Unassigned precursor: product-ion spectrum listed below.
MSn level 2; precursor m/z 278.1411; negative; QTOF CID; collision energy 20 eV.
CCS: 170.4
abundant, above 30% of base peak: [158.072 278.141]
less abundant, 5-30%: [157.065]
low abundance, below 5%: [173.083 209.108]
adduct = [M-H]-
formula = C16H17N5
smiles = C(NCc1cccnc1C)(c1ccccc1)c1nnc[nH]1
